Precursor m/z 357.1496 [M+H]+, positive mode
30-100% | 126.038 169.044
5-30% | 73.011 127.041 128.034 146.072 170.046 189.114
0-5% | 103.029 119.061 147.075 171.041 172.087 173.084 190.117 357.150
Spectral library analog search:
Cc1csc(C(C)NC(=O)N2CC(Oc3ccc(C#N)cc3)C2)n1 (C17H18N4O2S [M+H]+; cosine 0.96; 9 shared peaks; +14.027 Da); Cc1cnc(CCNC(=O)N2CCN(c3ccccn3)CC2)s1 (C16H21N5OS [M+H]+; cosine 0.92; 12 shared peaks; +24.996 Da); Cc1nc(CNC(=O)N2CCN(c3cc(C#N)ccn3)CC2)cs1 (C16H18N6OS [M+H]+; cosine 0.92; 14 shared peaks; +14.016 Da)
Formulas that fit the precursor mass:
C9H22ClFN10S (+0.3 ppm), C17H20N6OS (+1.1 ppm), C9H19ClF2N10O (+6.6 ppm), C19H18F2N4O (-7.1 ppm), C13H26ClFN4O2S (-7.2 ppm); 80 CHNOPSFCl formulas within 10 ppm
Molecular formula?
C17H20N6OS
Assign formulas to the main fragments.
189.114 C10H13N4+, 169.044 C7H9N2OS+, 126.038 C6H8NS+
Identify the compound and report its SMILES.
Cc1csc(C(C)NC(=O)N2CCN(c3ccc(C#N)cn3)CC2)n1
Instrument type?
Bruker timsTOF Pro 2
Energy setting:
20/40/60 eV combined
CCS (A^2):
177.3
